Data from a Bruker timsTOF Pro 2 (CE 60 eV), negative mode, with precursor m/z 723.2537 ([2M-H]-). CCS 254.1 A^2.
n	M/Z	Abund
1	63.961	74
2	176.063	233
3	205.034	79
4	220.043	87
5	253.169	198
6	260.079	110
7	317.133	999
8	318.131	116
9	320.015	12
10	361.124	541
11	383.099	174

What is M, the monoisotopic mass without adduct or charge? 362.1300
Candidate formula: C18H22N2O4S
Fragment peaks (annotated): 205.034 C11H9O2S-; 176.063 C6H12N2O2S-; 63.961 O2S-
What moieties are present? carboxylic acid; tertiary amine; sulfonamide; benzene ring; piperidine
Write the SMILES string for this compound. Cc1ccc2ccccc2c1S(=O)(=O)NC1CCN(CC(=O)O)CC1
